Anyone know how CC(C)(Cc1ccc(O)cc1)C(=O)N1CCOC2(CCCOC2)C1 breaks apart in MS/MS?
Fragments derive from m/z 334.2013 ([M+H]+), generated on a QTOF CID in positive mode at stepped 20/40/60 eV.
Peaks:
m/z (Th) = 149.095 334.201 97.067 250.145 274.145 107.049 271.118 158.118
RA = 100 100 39 23 15 14 9 9
